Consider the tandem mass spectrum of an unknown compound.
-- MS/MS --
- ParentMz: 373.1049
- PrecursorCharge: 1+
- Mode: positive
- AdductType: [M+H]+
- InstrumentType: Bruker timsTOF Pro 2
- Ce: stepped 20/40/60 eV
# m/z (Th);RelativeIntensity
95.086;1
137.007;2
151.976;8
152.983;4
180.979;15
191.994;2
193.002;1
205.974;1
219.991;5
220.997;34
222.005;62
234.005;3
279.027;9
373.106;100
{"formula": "C19H20N2O2S2", "smiles": "Cc1nc2c(cc(OCC(=O)NC(C3CC3)C3CC3)c3ccsc32)s1"}
